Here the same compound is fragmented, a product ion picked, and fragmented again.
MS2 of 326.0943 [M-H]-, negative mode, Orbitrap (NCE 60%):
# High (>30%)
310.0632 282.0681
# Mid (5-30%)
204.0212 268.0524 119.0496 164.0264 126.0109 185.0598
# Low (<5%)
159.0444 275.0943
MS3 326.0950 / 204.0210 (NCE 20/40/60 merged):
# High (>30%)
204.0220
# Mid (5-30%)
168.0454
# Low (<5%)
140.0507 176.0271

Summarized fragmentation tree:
C19H17ClNO2-, minus C8H10O gives C11H7ClNO-
Candidate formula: C19H18ClNO2
Inferred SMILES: c1(Cl)ccc(NC2=CC(=O)CC(c3ccc(OC)cc3)C2)cc1
